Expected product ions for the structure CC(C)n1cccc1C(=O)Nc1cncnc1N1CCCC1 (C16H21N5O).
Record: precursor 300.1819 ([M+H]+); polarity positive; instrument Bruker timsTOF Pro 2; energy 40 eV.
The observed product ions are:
Low abundance [below 5%]: m/z 165.114 [C8H13N4+] / 137.046 [C5H5N4O+] / 122.035 [C5H4N3O+]
Less abundant [5-30%]: m/z 149.046 [C6H5N4O+] / 94.029 [C5H4NO+] / 136.076 [C8H10NO+]
Abundant [above 30% of base peak]: m/z 191.094 [C9H11N4O+]
Ion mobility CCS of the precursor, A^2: 176.3
